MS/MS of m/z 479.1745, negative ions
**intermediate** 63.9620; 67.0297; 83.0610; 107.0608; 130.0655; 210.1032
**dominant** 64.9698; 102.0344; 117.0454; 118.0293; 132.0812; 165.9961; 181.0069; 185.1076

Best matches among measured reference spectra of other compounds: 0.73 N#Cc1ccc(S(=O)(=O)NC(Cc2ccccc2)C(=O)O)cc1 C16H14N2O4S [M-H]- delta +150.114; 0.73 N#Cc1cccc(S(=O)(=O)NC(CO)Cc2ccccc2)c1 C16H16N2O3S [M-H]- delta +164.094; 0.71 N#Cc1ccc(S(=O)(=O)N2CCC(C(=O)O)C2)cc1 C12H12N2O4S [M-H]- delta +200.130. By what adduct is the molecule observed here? [M-H]-. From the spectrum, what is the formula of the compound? C25H28N4O4S. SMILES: C(=O)(C(C)NC(=O)C1CCN(S(=O)(=O)c2ccc(C#N)cc2)CC1)N1CCCc2ccccc21. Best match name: 1-(4-CYANOBENZENESULFONYL)-N-[1-OXO-1-(1,2,3,4-TETRAHYDROQUINOLIN-1-YL)PROPAN-2-YL]PIPERIDINE-4-CARBOXAMIDE. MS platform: Orbitrap ID-X. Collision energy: NCE 60.
